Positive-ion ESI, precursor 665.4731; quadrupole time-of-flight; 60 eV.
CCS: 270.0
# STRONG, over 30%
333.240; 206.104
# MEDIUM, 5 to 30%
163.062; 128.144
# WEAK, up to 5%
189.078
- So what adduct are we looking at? [2M+H]+
- From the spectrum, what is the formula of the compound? C17H28N6O
- Which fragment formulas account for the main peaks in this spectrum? 333.240 C17H29N6O+, 206.104 C9H12N5O+, 163.062 C7H7N4O+, 128.144 C8H18N+
- Does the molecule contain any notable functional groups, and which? secondary amine; urea; piperazine; pyrimidine
- Molecular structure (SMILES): CC1(C)C(CNC(=O)Nc2cnc(N3CCNCC3)nc2)C1(C)C
